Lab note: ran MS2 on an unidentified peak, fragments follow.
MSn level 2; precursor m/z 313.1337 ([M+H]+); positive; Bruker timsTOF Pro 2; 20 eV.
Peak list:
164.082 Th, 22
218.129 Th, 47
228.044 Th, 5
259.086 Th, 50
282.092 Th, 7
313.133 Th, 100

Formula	C13H20N4O3S
Smiles	CNS(=O)(=O)C1CCN(c2nccnc2OC2CCC2)C1
